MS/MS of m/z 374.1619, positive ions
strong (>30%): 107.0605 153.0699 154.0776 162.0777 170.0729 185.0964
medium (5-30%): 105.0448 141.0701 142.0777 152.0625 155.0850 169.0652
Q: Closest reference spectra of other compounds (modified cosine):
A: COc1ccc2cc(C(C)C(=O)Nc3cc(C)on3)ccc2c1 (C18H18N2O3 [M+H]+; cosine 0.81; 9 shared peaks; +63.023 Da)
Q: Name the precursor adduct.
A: [M+H]+
Q: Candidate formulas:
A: C15H25Cl2N7 (-0.6 ppm), C21H19N5O2 (+2.0 ppm), C16H25FN3O4P (-5.5 ppm), C14H24FN7S2 (+7.4 ppm); 73 CHNOPSFCl formulas within 10 ppm
Q: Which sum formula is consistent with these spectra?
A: C21H19N5O2
Q: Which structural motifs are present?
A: amide; methoxy; benzene ring; pyridine
Q: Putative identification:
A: (2S)-2-(6-methoxynaphthalen-2-yl)-N-[5-(pyridin-2-yl)-4H-1,2,4-triazol-3-yl]propanamide
Q: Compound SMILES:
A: COc1ccc2cc(C(C)C(=O)Nc3nnc(-c4ccccn4)[nH]3)ccc2c1
Q: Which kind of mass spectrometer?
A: Bruker timsTOF Pro 2
Q: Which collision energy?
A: 60 eV
Q: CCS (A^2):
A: 199.9
